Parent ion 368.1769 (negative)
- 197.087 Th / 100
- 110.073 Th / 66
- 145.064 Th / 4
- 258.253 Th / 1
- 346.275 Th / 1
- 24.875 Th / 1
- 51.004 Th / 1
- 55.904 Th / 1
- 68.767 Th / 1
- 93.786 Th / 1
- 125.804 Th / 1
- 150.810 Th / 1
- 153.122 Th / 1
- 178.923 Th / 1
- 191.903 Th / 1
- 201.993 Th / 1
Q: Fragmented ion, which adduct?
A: [M+HCOO]-
Q: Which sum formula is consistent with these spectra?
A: C15H25N5OS
Q: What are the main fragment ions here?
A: 197.087 C8H13N4S-, 110.073 C5H8N3-
Q: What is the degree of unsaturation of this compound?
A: 6
Q: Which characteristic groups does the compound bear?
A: urea, piperazine
Q: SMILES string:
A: CCc1nsc(N2CCN(C(=O)NC3CCCC3C)CC2)n1
Q: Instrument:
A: Bruker timsTOF Pro 2
Q: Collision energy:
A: 40 eV
Q: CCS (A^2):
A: 195.8
